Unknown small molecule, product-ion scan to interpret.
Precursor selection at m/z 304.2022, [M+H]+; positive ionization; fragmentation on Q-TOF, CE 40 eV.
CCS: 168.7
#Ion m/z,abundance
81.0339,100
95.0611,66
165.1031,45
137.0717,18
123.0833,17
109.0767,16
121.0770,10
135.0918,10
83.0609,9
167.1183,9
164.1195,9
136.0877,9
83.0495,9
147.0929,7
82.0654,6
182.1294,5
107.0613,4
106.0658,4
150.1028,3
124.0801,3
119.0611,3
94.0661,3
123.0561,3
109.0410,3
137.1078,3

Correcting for [M+H]+, the parent compound comes out at 304.2022 - 1.0073 = 303.1949 Da.
Note: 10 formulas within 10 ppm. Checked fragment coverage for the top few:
C17H25N3O2 +0.8 ppm, 95%
C10H25N9S -1.4 ppm, 66%
C14H26FN3O3 -3.0 ppm, 66%
C10H22FN9O +5.9 ppm, 92%
C13H21N9 +9.7 ppm, 64%
Result: C17H25N3O2 (+0.8 ppm, RDBE 7). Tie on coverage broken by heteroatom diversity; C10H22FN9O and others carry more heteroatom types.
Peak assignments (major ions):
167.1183 C9H15N2O+, loss of C8H11NO
165.1031 C9H13N2O+, loss of C8H13NO
137.0717 C7H9N2O+, loss of C10H17NO
135.0918 C8H11N2+, loss of C9H15NO2
121.0770 C7H9N2+, loss of C10H17NO2
109.0767 C6H9N2+, loss of C11H17NO2
95.0611 C5H7N2+, loss of C12H19NO2
83.0609 C4H7N2+, loss of C13H19NO2
81.0339 C5H5O+, loss of C12H21N3O
Fragment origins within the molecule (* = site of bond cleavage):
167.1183 *C1CCCOC1c1cnn(C)c1
165.1031 *C1CCCOC1c1cnn(C)c1
137.0717 *CCOC(*)c1cnn(C)c1
95.0611 *C(*)c1cnn(C)c1
Compound: o1cccc1CCC(C)NC1CCCOC1c1cnn(C)c1; Formula: C17H25N3O2
